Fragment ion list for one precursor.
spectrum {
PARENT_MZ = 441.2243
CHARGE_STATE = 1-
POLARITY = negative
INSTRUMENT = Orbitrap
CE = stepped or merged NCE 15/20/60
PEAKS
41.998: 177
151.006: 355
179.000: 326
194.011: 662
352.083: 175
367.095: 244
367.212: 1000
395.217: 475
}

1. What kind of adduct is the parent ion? [M+HCOO]-
2. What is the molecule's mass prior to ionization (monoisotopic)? 396.2274
3. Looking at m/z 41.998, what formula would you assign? CNO-
4. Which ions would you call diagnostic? 41.998 = cyanate
5. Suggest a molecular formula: C21H28N6O2
6. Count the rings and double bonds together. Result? 11
7. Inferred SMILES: COc1ccc2[nH]cc(CCNC(=O)CC3(Cn4cnnn4)CCCCC3)c2c1
